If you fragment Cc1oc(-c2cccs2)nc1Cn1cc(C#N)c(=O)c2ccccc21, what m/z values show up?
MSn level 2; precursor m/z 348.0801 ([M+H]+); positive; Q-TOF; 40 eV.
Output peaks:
# Peak m/z,Height,label
178.033,100,C9H8NOS+
110.006,74,
180.029,7,
